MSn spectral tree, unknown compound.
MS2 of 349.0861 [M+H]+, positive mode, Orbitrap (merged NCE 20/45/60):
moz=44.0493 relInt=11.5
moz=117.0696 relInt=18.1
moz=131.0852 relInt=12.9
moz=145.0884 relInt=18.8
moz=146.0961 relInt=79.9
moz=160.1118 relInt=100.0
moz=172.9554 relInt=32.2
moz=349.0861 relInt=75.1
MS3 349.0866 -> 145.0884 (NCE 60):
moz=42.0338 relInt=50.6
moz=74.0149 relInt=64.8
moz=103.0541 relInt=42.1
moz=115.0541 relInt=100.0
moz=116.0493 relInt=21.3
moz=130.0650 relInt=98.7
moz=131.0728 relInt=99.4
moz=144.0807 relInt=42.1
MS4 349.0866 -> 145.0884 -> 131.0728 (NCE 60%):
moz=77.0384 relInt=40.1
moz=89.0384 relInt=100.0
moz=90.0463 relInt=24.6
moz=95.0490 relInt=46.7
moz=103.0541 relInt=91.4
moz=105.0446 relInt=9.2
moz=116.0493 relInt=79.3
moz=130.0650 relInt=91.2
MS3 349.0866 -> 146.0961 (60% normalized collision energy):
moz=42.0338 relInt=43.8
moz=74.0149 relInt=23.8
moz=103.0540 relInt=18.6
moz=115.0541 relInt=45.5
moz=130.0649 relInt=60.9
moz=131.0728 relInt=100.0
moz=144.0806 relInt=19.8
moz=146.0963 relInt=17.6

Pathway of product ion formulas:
C18H19Cl2N2O+ -(C8H8Cl2NO)-> C10H11N+ -(CH2)-> C9H9N+
C18H19Cl2N2O+ -(C8H7Cl2NO)-> C10H12N+
formula	C18H18Cl2N2O
smiles	CN1CCc2ccccc2C1CNC(=O)c1ccc(Cl)c(Cl)c1
name	BPR1M97
